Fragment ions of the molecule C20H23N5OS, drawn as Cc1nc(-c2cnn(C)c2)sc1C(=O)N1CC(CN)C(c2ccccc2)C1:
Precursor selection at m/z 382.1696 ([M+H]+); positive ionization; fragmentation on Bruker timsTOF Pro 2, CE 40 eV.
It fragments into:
big peaks, > 30 %: 178.044 206.039 | mid-size peaks, 5–30 %: 125.017 137.018 382.172 | small peaks, ≤ 5 %: 180.059
CCS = 201.6
